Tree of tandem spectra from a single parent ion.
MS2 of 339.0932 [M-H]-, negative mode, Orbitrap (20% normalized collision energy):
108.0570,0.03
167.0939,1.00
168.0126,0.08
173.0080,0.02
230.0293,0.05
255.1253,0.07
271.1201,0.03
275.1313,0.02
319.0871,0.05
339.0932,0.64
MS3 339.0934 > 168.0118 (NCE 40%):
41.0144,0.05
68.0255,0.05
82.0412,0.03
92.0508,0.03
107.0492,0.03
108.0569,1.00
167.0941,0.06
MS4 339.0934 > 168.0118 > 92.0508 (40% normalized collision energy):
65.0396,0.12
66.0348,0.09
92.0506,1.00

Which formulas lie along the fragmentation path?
C14H16FN4O3S- -(C7H10FN3O)-> C7H6NO2S-
1. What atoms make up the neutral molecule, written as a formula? C14H17FN4O3S
2. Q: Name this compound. 1-(2-fluorophenyl)-N-{[(2R,5S)-5-(1H-1,2,4-triazol-5-yl)oxolan-2-yl]methyl}methanesulfonamide
3. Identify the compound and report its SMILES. O=S(=O)(Cc1ccccc1F)NCC1CCC(c2ncn[nH]2)O1
